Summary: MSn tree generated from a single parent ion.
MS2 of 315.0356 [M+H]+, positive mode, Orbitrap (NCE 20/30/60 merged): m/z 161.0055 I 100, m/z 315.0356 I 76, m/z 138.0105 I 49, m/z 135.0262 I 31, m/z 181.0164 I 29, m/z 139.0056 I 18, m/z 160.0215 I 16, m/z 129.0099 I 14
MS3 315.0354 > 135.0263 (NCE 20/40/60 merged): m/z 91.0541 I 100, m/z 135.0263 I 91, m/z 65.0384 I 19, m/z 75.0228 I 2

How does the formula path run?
C16H12ClN2OS+ -(C8H5ClN2O)-> C8H7S+
1. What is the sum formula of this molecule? C16H11ClN2OS
2. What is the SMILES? N(=Cc1cccc(Cl)c1)NC(=O)c1csc2ccccc12
